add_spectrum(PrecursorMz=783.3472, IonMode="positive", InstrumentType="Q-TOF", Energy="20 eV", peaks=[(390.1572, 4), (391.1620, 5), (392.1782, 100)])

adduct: [2M+H]+
formula: C20H23F2N3O3
